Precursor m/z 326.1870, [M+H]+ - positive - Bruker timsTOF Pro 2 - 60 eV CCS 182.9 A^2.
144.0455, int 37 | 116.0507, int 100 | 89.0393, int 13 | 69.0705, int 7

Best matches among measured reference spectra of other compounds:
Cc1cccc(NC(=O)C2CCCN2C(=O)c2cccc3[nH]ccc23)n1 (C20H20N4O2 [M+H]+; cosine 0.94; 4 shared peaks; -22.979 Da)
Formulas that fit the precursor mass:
C10H25FN7O2P (+1.8 ppm), C19H23N3O2 (+2.1 ppm), C9H24FN9OS (-3.5 ppm), C16H27ClF3N (+4.0 ppm), C14H24ClN7 (+4.8 ppm); 27 CHNOPSFCl formulas within 10 ppm
Formula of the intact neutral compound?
C19H23N3O2
What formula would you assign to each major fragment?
144.0455 C9H6NO+, 116.0507 C8H6N+, 69.0705 C5H9+
Give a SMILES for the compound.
O=C(NC1CCN(C(=O)C2CCCC2)C1)c1cccc2cc[nH]c12
